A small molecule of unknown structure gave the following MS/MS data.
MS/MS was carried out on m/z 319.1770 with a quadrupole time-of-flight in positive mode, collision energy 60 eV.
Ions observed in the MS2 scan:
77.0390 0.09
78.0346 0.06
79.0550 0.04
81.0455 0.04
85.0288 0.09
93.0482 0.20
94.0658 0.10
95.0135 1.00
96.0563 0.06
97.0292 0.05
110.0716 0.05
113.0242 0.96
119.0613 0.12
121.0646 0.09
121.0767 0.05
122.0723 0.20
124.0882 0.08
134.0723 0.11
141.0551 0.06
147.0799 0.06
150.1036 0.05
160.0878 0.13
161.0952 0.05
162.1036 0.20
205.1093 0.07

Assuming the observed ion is [M+H]+, M is 319.1770 - 1.0073 = 318.1697 Da.
23 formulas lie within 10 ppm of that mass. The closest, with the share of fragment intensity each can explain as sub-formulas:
C16H22N4O3 +1.7 ppm, 95%
C13H23FN4O4 -1.9 ppm, 76%
C14H27N2O4P -3.5 ppm, 81%
C9H19FN10O2 +6.5 ppm, 68%
C13H26N4O3S -8.9 ppm, 82%
With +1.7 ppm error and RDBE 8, C16H22N4O3 fits the fragments better than the alternatives.
Subformula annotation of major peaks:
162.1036 C9H12N3+, loss of C7H11NO3
160.0878 C9H10N3+, loss of C7H13NO3
134.0723 C7H8N3+, loss of C9H15NO3
122.0723 C6H8N3+, loss of C10H15NO3
119.0613 C7H7N2+, loss of C9H16N2O3
113.0242 C5H5O3+, loss of C11H18N4
95.0135 C5H3O2+, loss of C11H20N4O
Assign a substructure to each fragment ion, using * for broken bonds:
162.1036 *Cc1nnc(C2CC2)n1C1CC1
160.0878 *Cc1nnc(C2CC2)n1C1CC1
113.0242 *OC(=O)C1(C(*)=O)CC1
95.0135 *C(=O)C1(C(*)=O)CC1
It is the C16H22N4O3 compound drawn as CCOC(=O)C1(C(=O)NCc2nnc(C3CC3)n2C2CC2)CC1.
